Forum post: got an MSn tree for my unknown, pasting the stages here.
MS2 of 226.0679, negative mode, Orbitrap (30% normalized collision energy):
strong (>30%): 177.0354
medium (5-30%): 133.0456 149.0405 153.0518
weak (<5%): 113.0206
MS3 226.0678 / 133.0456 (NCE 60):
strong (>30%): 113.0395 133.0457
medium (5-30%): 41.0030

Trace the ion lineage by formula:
C11H10F2NO2-, minus C2H4FNO2 gives C9H6F-
- Adduct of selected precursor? [M-H]-
- Molecular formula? C11H11F2NO2
- Any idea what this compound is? (3S,4R)-4-(2,4-DIFLUOROPHENYL)PYRROLIDINE-3-CARBOXYLIC ACID
- Write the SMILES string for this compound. C1NCC(c2ccc(F)cc2F)C1C(=O)O
